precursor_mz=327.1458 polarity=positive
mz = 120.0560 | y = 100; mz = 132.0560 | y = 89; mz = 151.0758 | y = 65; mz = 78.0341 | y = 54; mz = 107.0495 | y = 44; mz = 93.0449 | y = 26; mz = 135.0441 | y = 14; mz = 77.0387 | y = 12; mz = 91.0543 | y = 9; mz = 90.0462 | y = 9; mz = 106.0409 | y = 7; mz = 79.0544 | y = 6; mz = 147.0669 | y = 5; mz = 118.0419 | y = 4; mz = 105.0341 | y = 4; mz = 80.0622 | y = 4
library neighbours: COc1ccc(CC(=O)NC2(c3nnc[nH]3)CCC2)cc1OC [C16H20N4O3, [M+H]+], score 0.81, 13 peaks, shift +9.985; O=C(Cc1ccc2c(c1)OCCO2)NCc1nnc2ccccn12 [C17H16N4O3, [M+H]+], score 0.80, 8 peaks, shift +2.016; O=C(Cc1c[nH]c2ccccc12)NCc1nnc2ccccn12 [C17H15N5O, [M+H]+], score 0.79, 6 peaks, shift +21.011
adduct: [M+H]+
formula: C17H18N4O3
fragments: 151.0758 C9H11O2+, 135.0441 C8H7O2+, 132.0560 C7H6N3+, 120.0560 C6H6N3+, 107.0495 C7H7O+
diagnostic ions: 107.0495 = hydroxybenzyl; 91.0543 = benzyl/tropylium; 77.0387 = phenyl
smiles: COc1ccc(CC(=O)NCc2nnc3ccccn23)cc1OC
name: 2-(3,4-dimethoxyphenyl)-N-({[1,2,4]triazolo[4,3-a]pyridin-3-yl}methyl)acetamide
instrument: Bruker timsTOF Pro 2
collision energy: 60 eV
ccs: 169.8
